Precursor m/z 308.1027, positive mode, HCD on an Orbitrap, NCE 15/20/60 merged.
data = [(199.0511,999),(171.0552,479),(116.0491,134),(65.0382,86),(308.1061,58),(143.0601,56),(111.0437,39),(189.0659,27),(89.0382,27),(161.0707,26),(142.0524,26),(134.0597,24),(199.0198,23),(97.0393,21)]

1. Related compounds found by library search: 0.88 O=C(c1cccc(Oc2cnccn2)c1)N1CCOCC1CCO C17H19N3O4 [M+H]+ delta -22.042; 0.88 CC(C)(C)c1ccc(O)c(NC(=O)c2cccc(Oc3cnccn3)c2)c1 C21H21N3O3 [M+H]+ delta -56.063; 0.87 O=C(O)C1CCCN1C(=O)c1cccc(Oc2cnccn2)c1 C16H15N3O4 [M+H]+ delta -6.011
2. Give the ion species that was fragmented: [M+H]+
3. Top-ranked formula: C17H13N3O3
4. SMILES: O=C(Nc1ccccc1O)c1cccc(Oc2cnccn2)c1
